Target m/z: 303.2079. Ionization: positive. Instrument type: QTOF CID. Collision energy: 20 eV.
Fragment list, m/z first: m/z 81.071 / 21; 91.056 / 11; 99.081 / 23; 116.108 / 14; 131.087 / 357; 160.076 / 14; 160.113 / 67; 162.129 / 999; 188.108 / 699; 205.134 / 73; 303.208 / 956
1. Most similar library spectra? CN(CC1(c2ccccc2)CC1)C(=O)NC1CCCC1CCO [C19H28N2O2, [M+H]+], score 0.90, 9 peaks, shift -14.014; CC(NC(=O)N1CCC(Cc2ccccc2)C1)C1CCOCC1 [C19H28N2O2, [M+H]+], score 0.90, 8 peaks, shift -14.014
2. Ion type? [M+H]+
3. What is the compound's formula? C18H26N2O2
4. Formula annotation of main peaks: 205.134 C12H17N2O+; 188.108 C12H14NO+; 162.129 C11H16N+; 160.113 C11H14N+; 131.087 C10H11+
5. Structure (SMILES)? CN(CC1(c2ccccc2)CC1)C(=O)NC1CCCOCC1
